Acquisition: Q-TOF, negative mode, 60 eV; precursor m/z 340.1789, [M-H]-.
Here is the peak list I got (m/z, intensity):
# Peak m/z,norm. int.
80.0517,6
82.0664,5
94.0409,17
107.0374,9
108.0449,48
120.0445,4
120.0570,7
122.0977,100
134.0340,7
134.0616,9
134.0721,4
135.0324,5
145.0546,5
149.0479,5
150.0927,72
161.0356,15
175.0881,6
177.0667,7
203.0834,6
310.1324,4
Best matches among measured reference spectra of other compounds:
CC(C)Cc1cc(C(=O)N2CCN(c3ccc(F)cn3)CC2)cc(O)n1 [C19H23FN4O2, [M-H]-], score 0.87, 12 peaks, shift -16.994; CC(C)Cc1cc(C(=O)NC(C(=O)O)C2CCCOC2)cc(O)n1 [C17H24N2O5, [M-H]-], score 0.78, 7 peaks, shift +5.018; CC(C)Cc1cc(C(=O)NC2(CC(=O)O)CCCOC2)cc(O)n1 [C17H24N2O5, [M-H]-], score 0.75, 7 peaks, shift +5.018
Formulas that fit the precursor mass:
C16H28N3O3P (-1.9 ppm), C18H23N5O2 (+2.9 ppm), C13H29FN3O4P (-5.3 ppm), C13H24ClN9 (+5.4 ppm), C11H28N5O5P (+9.9 ppm); 31 CHNOPSFCl formulas within 10 ppm
Predicted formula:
C18H23N5O2
Fragmentation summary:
161.0356 C8H5N2O2-; 150.0927 C9H12NO-; 122.0977 C8H12N-; 108.0449 C6H6NO-; 94.0409 C4H4N3-
Which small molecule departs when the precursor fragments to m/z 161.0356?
C10H17N3
Putative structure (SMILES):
CC(C)Cc1cc(C(=O)N2CCN(c3ncccn3)CC2)cc(O)n1
